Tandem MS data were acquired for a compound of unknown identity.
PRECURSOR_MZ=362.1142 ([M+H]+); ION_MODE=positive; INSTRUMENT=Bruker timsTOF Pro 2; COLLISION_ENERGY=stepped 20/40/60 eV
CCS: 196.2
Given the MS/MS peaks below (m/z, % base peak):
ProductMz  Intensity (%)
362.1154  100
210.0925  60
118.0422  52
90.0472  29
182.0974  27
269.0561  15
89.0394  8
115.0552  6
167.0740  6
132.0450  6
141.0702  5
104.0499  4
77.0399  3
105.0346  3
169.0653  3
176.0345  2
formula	C20H15N3O4
smiles	c1(-c2ccco2)nn(Cc2ccc(C(=O)Nc3ccccc3)cc2)c(=O)o1
name	4-{[5-(furan-2-yl)-2-oxo-2,3-dihydro-1,3,4-oxadiazol-3-yl]methyl}-N-phenylbenzamide
